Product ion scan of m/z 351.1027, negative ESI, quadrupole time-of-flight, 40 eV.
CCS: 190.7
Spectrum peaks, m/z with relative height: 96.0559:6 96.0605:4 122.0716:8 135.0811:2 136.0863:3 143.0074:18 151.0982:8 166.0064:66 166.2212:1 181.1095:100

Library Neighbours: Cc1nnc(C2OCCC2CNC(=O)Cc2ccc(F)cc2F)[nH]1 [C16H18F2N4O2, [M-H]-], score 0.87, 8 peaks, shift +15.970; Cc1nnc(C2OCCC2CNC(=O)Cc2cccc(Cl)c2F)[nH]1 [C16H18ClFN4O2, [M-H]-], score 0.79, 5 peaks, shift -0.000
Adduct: [M-H]-
Formula: C16H18ClFN4O2
Smiles: C(=O)(Cc1c(F)cccc1Cl)NCC1CCOC1c1nnc(C)[nH]1
